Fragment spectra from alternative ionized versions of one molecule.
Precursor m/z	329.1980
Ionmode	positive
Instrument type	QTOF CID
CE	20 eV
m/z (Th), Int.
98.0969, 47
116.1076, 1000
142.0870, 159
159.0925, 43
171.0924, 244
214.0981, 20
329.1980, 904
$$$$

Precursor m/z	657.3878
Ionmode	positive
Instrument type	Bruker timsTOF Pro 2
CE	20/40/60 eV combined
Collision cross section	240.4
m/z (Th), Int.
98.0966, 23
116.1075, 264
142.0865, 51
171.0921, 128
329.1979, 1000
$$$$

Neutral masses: 328.1907 from 329.1980 as [M+H]+, 328.1903 from 657.3878 as [2M+H]+.
Which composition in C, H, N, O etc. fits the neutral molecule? C18H24N4O2
What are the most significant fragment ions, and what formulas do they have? from the [2M+H]+ precursor, 329.1979 C18H25N4O2+; 171.0921 C11H11N2+; 142.0865 C7H12NO2+; 116.1075 C6H14NO+
Identify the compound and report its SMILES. CC1CN(C(=O)NCc2cccc(-c3cnn(C)c3)c2)CC1CO
